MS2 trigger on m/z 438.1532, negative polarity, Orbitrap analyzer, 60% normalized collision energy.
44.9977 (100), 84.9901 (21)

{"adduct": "[M+HCOO]-", "formula": "C21H22F3NO3", "fragments": "84.9901 CF3O-", "smiles": "O=C(Cc1ccc(OC(F)(F)F)cc1)NC1CCC(O)(c2ccccc2)CC1"}
